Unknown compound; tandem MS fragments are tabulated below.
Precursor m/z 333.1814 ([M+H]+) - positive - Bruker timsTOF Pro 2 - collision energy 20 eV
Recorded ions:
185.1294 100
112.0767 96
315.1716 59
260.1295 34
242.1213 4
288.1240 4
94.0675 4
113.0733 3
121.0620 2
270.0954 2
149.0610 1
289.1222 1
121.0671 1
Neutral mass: 332.1736
Which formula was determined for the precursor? C18H25N2O4+
Base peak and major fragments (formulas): 315.1716 C18H23N2O3+; 288.1240 C16H18NO4+; 260.1295 C15H18NO3+; 242.1213 C15H16NO2+; 185.1294 C9H17N2O2+; 113.0733 C5H9N2O+; 112.0767 C6H10NO+; 94.0675 C6H8N+
What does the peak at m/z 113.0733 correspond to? C5H9N2O+
Losses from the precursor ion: H2O (water) to 315.1716, C2H7N (dimethylamine or ethylamine) to 288.1240
Which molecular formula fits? C18H24N2O4
From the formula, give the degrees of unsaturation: 8
Detected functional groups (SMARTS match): amide, phenol, benzene ring, pyrrolidine
Structure, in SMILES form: C12CC(C(=O)N(C)C)N(C(=O)CCc3ccccc3O)C1CCO2
